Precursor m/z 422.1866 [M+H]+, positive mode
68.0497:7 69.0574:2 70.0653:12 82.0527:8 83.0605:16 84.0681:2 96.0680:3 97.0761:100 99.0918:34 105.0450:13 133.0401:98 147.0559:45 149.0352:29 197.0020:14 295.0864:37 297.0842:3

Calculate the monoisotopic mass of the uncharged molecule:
421.1784
Formula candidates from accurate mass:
C18H25FN7O2P (+0.4 ppm), C14H31NO13 (-0.5 ppm), C19H27N5O4S (+2.3 ppm), C32H23N (-8.8 ppm); 133 CHNOPSFCl formulas within 10 ppm
Which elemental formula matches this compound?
C19H27N5O4S
RDB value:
9
Please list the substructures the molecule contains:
amide; tertiary amine; sulfonamide; benzene ring; piperazine; imidazole
Elucidated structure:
O=C(CN1CCN(S(=O)(=O)c2ccc3[nH]c(=O)[nH]c3c2)CC1)N1CCCCCC1
Which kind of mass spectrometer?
Bruker timsTOF Pro 2
Energy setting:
60 eV
CCS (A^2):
211.4
